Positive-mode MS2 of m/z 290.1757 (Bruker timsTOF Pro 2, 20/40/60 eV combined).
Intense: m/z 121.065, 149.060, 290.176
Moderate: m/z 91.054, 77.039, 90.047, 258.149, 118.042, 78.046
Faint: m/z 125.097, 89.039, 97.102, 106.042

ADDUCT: [M+H]+
NEUTRAL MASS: 289.1678
PRECURSOR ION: C17H24NO3+
FRAGMENTS: 258.149 C16H20NO2+, 149.060 C9H9O2+, 121.065 C8H9O+, 118.042 C8H6O+, 91.054 C7H7+, 90.047 C7H6+, 78.046 C6H6+, 77.039 C6H5+
NEUTRAL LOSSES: CH4O (methanol) to 258.149
DIAGNOSTIC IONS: 91.054 = benzyl/tropylium, 77.039 = phenyl
FORMULA: C17H23NO3
RDBE: 7
GROUPS: ester; amide; methoxy; benzene ring
SMILES: COC(=O)c1ccc(CNC(=O)CC2CCCCC2)cc1
NAME: methyl 4-[(2-cyclohexylacetamido)methyl]benzoate
